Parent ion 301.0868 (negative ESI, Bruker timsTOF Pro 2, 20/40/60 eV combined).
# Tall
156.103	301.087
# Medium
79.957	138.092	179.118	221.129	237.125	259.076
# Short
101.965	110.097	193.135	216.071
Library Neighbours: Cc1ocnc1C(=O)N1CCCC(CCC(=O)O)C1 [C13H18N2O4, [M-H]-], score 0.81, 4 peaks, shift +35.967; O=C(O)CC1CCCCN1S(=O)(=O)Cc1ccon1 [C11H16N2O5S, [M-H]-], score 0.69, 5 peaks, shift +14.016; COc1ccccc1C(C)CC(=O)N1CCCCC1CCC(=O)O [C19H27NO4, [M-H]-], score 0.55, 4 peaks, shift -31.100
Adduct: [M-H]-
Candidate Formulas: C11H16FN4O3P (-1.1 ppm), C12H18N2O5S (+1.4 ppm), C15H15ClN4O (+2.1 ppm), C10H17F3N2O3S (+9.5 ppm); 59 CHNOPSFCl formulas within 10 ppm
Formula: C12H18N2O5S
Rdbe: 5
Smiles: O=C(O)CCC1CCCCN1S(=O)(=O)Cc1ccon1
